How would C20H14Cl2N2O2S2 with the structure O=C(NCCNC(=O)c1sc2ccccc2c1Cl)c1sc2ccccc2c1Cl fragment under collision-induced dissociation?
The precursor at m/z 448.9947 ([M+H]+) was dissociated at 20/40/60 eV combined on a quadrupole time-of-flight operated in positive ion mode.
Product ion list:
strong (>30%): 194.967 [C9H4ClOS+]
medium (5-30%): 166.972 237.025 [C11H10ClN2S+] 238.009 [C11H9ClNOS+] 448.994 [C20H15Cl2N2O2S2+]
weak (<5%): 123.000 281.016
Ion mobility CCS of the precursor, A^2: 204.7
